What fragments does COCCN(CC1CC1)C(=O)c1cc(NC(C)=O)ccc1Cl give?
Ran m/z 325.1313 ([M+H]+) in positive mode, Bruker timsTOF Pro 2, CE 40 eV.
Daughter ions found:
# S, over 30%
196.017 / 168.022
# M, 5 to 30%
126.011 / 239.059 / 154.006 / 126.995 / 195.032
# W, up to 5%
99.000
